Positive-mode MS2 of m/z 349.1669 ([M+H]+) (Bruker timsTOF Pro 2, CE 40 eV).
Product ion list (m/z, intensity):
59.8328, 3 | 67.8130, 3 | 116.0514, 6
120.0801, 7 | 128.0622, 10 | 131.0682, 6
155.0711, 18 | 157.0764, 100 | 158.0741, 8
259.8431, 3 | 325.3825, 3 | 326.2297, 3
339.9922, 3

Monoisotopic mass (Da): 348.1586. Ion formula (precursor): C20H21N4O2+. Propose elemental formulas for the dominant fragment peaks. 157.0764 C10H9N2+; 120.0801 C8H10N+; 116.0514 C8H6N+. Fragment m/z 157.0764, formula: C10H9N2+. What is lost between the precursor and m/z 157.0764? C10H12N2O2. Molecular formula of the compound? C20H20N4O2. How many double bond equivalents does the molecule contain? 13. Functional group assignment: amide, aniline nitrogen, benzene ring, pyrazole. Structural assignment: CNC(=O)C1CN(Cc2ccn(-c3ccccc3)n2)c2ccccc2O1.
